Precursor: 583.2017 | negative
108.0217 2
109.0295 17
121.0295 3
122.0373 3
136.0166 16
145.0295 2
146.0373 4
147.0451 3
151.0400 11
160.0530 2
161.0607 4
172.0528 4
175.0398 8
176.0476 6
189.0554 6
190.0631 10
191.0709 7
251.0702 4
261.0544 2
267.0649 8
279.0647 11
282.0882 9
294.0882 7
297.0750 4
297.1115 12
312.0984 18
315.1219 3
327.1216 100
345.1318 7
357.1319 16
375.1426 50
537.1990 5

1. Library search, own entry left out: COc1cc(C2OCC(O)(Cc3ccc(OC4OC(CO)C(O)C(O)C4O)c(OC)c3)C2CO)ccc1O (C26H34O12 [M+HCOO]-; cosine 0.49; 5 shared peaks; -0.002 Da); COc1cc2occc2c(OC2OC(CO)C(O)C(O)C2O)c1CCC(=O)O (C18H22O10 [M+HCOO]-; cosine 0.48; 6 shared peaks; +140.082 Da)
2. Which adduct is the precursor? [M+HCOO]-
3. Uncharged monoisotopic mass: 538.2050
4. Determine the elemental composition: C26H34O12
5. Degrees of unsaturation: 10
6. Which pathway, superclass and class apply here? Shikimates and Phenylpropanoids > Lignans
7. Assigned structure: COc1cc(C(O)C2COC(c3ccc(OC4OC(CO)C(O)C(O)C4O)c(OC)c3)C2CO)ccc1O
8. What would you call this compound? challenge-125
9. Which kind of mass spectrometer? Orbitrap ID-X, MSn scans merged into one pseudo-MS2
10. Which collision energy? NCE 15/20/40/60 merged
